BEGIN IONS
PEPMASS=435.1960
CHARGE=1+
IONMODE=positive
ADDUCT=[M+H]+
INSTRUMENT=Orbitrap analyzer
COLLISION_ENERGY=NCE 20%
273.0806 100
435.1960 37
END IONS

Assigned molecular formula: C23H26N6OS
Output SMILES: Cc1ccc(N2CCn3c(SCC(=O)N4CCN(c5ccccc5)CC4)nnc32)cc1
